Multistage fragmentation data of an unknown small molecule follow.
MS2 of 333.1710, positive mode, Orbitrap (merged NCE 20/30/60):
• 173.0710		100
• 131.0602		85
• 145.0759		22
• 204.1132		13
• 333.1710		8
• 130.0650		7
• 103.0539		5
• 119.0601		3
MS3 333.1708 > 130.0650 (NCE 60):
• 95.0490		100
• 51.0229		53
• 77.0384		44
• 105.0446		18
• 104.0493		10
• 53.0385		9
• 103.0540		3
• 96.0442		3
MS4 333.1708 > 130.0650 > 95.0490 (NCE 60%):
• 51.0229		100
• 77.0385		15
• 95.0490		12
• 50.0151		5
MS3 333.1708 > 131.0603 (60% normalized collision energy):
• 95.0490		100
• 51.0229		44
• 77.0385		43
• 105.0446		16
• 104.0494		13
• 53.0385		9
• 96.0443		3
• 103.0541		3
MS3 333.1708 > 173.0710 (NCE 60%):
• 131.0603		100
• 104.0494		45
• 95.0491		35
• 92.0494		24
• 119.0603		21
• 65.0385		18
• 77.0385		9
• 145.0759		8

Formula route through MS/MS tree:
C20H21N4O+ -(C11H13N3O)-> C9H8N+
C20H21N4O+ -(C12H14N2O)-> C8H7N2+
C20H21N4O+ -(C10H12N2)-> C10H9N2O+
By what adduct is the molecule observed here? [M+H]+. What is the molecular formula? C20H20N4O. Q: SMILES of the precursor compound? CC(c1cccc(C#N)c1)N(C)C(=O)CCc1[nH]nc2ccccc12. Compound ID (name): N-[1-(3-cyanophenyl)ethyl]-3-(1H-indazol-3-yl)-N-methylpropanamide.
